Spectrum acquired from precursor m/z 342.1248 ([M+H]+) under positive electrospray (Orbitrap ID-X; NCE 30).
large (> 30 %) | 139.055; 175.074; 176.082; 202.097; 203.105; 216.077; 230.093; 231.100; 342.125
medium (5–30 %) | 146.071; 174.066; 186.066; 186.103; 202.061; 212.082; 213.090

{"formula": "C18H16FN3O3", "smiles": "CC(Oc1ccccc1F)C(=O)Nc1c(C)nc2ccccn2c1=O"}
